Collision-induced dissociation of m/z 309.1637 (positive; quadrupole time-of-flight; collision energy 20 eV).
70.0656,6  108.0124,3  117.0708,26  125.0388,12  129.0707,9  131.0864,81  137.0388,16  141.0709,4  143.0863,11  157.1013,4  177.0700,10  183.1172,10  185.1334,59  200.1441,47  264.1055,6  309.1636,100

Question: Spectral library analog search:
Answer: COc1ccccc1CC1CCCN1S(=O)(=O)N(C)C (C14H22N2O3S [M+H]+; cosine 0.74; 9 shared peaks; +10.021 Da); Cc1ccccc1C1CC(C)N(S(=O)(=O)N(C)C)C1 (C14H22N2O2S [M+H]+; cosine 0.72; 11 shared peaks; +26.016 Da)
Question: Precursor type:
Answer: [M+H]+
Question: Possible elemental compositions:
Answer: C16H24N2O2S (+1.9 ppm), C13H26Cl2N4 (+9.6 ppm), C14H23F3N2S (+9.8 ppm); 28 CHNOPSFCl formulas within 10 ppm
Question: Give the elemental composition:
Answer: C16H24N2O2S
Question: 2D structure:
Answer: CN(C)S(=O)(=O)N1CCCC1C1CCCc2ccccc21
